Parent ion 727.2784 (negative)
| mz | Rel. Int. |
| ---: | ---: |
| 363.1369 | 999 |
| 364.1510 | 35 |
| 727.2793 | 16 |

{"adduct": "[2M-H]-", "formula": "C21H20N2O4", "instrument": "Bruker timsTOF Pro 2", "collision_energy": "20 eV", "ccs": "252.7"}
